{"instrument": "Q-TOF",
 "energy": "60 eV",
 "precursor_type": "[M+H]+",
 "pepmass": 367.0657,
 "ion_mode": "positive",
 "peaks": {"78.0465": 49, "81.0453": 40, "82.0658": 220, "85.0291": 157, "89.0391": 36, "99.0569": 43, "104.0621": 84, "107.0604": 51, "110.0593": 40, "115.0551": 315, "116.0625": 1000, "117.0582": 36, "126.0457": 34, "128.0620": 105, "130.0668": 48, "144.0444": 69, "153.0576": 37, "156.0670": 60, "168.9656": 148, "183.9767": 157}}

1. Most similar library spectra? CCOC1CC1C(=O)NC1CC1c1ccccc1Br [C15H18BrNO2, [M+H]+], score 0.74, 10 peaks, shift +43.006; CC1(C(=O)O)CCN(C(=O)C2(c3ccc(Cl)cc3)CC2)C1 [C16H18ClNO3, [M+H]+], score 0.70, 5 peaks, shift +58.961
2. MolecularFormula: C16H19BrN2O3
3. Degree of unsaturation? 8
4. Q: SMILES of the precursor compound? CCOC1CC1C(=O)N1CCNC(=O)C1c1ccc(Br)cc1
5. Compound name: 3-(4-bromophenyl)-4-(2-ethoxycyclopropanecarbonyl)piperazin-2-one
